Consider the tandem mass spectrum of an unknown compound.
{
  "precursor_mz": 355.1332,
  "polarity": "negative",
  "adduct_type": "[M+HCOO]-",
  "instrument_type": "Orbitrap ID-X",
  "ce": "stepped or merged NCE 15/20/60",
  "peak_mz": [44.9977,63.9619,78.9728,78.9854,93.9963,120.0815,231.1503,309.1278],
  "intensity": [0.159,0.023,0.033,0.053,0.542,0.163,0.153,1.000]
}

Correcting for [M+HCOO]-, the parent compound comes out at 355.1332 - 44.9982 = 310.1350 Da.
Q: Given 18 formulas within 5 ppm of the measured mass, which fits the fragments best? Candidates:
C15H22N2O3S -0.4 ppm, 100%
C10H23ClN6OS +2.4 ppm, 100%
C9H23N6O2PS +3.0 ppm, 100%
Result: C15H22N2O3S (-0.4 ppm, RDBE 6). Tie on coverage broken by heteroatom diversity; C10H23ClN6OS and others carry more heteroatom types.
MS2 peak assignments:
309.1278 C15H21N2O3S-, loss of formic acid from the adduct (CH2O2)
231.1503 C14H19N2O-, loss of C2H4O4S
120.0815 C8H10N-, loss of C8H13NO5S
93.9963 CH4NO2S-, loss of C15H19NO3
78.9854 CH3O2S-, loss of C15H20N2O3
78.9728 HNO2S-, loss of C16H22NO3
These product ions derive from C1CN(S(C)(=O)=O)CCC1C(=O)Nc1cc(C)cc(C)c1, molecular formula C15H22N2O3S.
A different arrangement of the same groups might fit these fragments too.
